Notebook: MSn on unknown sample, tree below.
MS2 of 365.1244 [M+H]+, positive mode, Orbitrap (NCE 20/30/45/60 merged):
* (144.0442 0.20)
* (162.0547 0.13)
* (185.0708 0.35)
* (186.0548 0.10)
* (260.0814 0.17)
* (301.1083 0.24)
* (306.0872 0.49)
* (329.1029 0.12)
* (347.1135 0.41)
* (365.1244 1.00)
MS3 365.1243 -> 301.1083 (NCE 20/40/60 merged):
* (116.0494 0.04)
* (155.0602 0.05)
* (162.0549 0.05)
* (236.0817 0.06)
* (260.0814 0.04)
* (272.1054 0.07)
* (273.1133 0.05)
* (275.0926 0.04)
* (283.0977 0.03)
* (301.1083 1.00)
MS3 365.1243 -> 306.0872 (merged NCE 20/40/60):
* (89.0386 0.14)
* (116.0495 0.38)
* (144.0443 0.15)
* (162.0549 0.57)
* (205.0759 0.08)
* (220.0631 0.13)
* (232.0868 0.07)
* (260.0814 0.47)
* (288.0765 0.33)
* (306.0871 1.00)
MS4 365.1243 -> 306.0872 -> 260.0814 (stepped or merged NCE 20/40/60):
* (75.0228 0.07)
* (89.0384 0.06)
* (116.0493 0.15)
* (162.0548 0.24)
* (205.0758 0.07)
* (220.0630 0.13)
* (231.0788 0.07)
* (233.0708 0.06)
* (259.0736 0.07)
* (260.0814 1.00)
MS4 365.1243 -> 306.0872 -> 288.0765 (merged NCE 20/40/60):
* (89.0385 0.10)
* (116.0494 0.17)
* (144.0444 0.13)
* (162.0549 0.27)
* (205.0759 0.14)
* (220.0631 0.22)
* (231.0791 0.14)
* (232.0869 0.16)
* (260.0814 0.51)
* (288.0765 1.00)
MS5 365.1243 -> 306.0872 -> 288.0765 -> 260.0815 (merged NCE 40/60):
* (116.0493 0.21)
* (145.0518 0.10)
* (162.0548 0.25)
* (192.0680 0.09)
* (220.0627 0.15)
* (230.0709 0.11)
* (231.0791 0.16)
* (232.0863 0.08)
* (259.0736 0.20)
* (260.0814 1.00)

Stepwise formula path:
C19H17N4O4+ -(CH4O3)-> C18H13N4O+
Q: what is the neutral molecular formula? C19H16N4O4
Best-matching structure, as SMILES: Cc1cc(Nc2ccccc2C(=O)O)nc(Nc2cccc(C(=O)O)c2)n1
